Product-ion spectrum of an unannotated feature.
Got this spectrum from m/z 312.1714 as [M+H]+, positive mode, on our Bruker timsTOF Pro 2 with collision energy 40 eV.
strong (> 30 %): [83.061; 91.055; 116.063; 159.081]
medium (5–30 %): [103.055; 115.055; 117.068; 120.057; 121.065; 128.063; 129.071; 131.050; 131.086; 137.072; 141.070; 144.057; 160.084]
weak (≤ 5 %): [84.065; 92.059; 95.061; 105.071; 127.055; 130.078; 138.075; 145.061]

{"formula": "C18H21N3O2", "smiles": "C#CCOc1ccc(CCNC(=O)CCn2cc(C)cn2)cc1"}
